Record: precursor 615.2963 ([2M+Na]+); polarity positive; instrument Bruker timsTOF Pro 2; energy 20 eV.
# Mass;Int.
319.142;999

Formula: C18H20N2O2
Fragments: 319.142 C18H20N2NaO2+
